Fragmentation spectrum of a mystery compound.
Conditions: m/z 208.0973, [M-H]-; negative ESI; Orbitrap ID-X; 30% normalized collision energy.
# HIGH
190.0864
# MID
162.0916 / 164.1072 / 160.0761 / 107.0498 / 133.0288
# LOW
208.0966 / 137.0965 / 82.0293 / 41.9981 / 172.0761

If [M-H]- is correct, the neutral compound is 208.0973 + 1.0073 = 209.1046 Da.
Considering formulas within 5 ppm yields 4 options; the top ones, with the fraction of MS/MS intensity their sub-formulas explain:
C6H16ClN5O +1.1 ppm, 2%
C5H16N5O2P +2.0 ppm, 14%
C11H15NO3 -3.0 ppm, 99%
C11H15NO3 accounts for the largest share of fragment intensity and is selected (-3.0 ppm, RDBE 5).
Formulas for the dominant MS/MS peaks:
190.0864 C11H12NO2-, loss of water (H2O)
164.1072 C10H14NO-, loss of carbon dioxide (CO2)
162.0916 C10H12NO-, loss of formic acid (or H2O + CO) (CH2O2)
160.0761 C10H10NO-, loss of CH4O2
137.0965 C9H13O-, loss of C2HNO2
133.0288 C8H5O2-, loss of C3H9NO
107.0498 C7H7O-, loss of C4H7NO2
Correct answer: C1(C(=O)O)CC=CCC1C(=O)NC1CC1 with formula C11H15NO3
